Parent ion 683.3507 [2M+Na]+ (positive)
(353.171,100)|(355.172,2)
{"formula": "C16H22N6O2", "precursor_ion": "C32H44N12NaO4+", "fragments": "353.171 C16H22N6NaO2+", "rdbe": "9", "instrument": "Bruker timsTOF Pro 2", "collision_energy": "40 eV", "ccs": "240.0"}
